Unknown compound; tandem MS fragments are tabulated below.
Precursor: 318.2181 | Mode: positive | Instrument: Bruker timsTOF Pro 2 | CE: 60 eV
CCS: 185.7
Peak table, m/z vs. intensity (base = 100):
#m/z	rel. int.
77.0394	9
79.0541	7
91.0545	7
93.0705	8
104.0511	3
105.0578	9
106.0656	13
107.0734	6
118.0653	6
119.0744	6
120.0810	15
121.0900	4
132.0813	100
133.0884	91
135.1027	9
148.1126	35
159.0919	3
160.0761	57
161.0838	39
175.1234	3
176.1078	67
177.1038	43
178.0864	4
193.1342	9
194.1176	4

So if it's [M+H]+, the molecule itself is 318.2181 - 1.0073 = 317.2108 Da.
Formula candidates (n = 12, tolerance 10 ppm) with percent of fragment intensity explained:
C11H27N9S -0.6 ppm, 49%
C18H27N3O2 +1.6 ppm, 98%
C11H24FN9O +6.4 ppm, 48%
C13H25F2N7 -9.9 ppm, 50%
Anyone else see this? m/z 176.1078 fits C11H14NO+ from C18H27N3O2 but nothing from C13H25F2N7.
The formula C18H27N3O2 best accounts for the observed fragments, at +1.6 ppm and RDBE 7.
Formulas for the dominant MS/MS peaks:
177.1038 C10H13N2O+, loss of C8H15NO
176.1078 C11H14NO+, loss of C7H14N2O
161.0838 C10H11NO+, loss of C8H17N2O
160.0761 C10H10NO+, loss of C8H18N2O
148.1126 C10H14N+, loss of C8H14N2O2
133.0884 C9H11N+, loss of C9H17N2O2
132.0813 C9H10N+, loss of C9H18N2O2
120.0810 C8H10N+, loss of C10H18N2O2
106.0656 C7H8N+, loss of C11H20N2O2
Proposed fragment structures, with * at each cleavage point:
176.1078 *C(=O)c1ccc(C(C)C)nc1CC
148.1126 *c1ccc(C(C)C)nc1CC
120.0810 *c1ccc(C(C)C)nc1*
106.0656 *c1ccc(*)c(CC)n1
What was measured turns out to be C1CC(NC(=O)c2ccc(C(C)C)nc2CC)C(C)(C)NC1=O, i.e. C18H27N3O2.
Closely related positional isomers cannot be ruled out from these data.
